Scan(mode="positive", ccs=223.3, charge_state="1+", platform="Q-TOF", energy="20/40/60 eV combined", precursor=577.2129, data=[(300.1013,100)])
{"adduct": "[2M+Na]+", "formula": "C15H16FNO3"}
